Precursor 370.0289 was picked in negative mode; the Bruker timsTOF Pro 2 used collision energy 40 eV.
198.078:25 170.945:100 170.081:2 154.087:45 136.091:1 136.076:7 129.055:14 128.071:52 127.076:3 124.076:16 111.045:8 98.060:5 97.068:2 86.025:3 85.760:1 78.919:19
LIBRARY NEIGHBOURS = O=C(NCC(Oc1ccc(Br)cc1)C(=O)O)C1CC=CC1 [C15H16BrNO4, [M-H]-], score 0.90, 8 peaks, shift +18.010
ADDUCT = [M-H]-
FORMULA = C15H18BrNO5
FRAGMENTS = 198.078 C9H12NO4-; 170.945 C6H4BrO-; 154.087 C8H12NO2-; 136.076 C8H10NO-; 128.071 C6H10NO2-; 124.076 C7H10NO-; 111.045 C6H7O2-; 78.919 Br-
GROUPS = carboxylic acid, amide, benzene ring, aryl bromide
SMILES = O=C(NCC(Oc1ccc(Br)cc1)C(=O)O)C1CCOCC1
